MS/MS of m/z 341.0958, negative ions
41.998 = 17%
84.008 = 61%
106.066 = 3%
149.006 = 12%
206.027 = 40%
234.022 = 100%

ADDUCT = [M-H]-
NEUTRAL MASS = 342.1038
CANDIDATE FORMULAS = C18H18N2O3S (-2.2 ppm), C11H20F5O4P (+3.3 ppm), C26H14O (-4.1 ppm); 49 CHNOPSFCl formulas within 5 ppm
FORMULA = C18H18N2O3S
FRAGMENTS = 234.022 C11H8NO3S-; 206.027 C10H8NO2S-; 149.006 C8H5OS-; 84.008 C3H2NO2-; 41.998 CNO-
DIAGNOSTIC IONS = 41.998 = cyanate
RDBE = 11
GROUPS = alcohol; urea; benzene ring; furan; thiophene
SMILES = Cc1ccccc1NC(=O)NCC(O)c1ccc(-c2ccco2)s1
INSTRUMENT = Orbitrap ID-X
COLLISION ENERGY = NCE 20
